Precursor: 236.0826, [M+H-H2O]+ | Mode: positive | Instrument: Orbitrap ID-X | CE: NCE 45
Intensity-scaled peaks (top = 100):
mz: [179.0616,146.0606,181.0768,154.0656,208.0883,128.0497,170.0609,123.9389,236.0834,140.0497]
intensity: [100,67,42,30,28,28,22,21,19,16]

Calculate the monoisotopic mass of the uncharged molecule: 253.0851. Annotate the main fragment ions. 208.0883 C13H10N3+; 179.0616 C12H7N2+. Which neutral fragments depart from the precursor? CO (carbon monoxide) to 208.0883. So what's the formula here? C14H11N3O2. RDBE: 11. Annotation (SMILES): Cn1nc(C(=O)O)c2c(-c3ccccc3)ccnc21. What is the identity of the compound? 1-methyl-4-phenyl-1H-pyrazolo[3,4-b]pyridine-3-carboxylic acid.
